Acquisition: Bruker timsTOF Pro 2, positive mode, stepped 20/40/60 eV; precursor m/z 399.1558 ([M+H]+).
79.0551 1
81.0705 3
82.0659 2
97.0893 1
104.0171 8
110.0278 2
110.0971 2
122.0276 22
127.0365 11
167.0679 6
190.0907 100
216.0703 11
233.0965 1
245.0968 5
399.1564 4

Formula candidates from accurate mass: C24H21F3O2 (-2.1 ppm), C18H29ClF2O3S (-2.2 ppm), C19H24F2N2O3S (+2.4 ppm), C23H27O2PS (+4.0 ppm); 143 CHNOPSFCl formulas within 10 ppm
Which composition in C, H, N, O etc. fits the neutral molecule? C19H24F2N2O3S
In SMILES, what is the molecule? O=C(NCC1CC1c1c(F)cccc1F)N1CCC2(CCC2)S(=O)(=O)CC1
